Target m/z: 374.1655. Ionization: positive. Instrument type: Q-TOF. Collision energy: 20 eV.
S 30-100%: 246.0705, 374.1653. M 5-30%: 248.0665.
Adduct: [M+H]+
Formula: C18H23N5O2S
Precursor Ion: C18H24N5O2S+
Fragments: 246.0705 C12H12N3OS+
Smiles: CC(=O)N1CCN(C(=O)CSc2nnc(C)n2-c2ccccc2C)CC1
